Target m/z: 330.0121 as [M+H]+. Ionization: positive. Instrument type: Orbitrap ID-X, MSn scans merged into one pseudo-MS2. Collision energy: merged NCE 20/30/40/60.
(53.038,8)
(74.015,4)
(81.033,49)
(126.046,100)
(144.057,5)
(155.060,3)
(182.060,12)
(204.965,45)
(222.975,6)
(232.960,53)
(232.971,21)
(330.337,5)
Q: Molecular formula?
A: C16H12BrNO2
Q: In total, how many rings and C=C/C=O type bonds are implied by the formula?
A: 11
Q: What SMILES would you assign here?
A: O=C(NCc1ccco1)c1cccc2c(Br)cccc12
